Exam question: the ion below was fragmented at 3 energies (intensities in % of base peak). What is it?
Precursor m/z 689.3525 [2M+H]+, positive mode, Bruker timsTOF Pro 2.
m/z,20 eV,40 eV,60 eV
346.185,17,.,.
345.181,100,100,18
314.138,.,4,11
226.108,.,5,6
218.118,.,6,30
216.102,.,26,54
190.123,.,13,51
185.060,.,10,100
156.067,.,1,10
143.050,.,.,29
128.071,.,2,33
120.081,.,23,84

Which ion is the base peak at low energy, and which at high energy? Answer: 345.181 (C19H25N2O4+) and 185.060 (C12H9O2+), respectively.
{"fragments": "345.181 C19H25N2O4+, 314.138 C18H20NO4+, 218.118 C13H16NO2+, 216.102 C13H14NO2+, 190.123 C12H16NO+, 185.060 C12H9O2+, 156.067 C7H10NO3+, 143.050 C10H7O+", "formula": "C19H24N2O4", "smiles": "CN1C(=O)CCC(C(=O)N2CCCC(C(=O)O)C2)C1c1ccccc1"}
